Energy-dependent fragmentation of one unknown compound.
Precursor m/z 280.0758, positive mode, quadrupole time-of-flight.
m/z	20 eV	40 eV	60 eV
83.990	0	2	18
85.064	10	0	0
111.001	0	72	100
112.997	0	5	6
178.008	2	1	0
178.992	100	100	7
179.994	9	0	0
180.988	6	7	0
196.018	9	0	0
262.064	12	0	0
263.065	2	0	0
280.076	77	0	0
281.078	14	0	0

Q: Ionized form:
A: [M+H]+
Q: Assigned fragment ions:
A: 262.064 C12H12N3O2S+, 178.992 C7H3N2O2S+
Q: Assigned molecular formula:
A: C12H13N3O3S
Q: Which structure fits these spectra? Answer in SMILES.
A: n1cc(C(=O)NCC2CCCO2)c(=O)n2ccsc12
Q: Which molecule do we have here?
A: 5-oxo-N-[(oxolan-2-yl)methyl]-5H-[1,3]thiazolo[3,2-a]pyrimidine-6-carboxamide
